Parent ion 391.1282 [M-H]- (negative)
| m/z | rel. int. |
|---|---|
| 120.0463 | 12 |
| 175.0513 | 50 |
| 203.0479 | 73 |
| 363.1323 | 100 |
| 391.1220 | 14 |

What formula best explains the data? C20H19F3N2O3. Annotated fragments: 363.1323 C19H18F3N2O2-, 203.0479 C10H7N2O3-, 175.0513 C9H7N2O2-. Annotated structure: CC(C)(CNC(=O)c1ccc2c(c1)NC(=O)CO2)c1ccc(C(F)(F)F)cc1. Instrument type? Bruker timsTOF Pro 2. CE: 40 eV. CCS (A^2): 201.7.
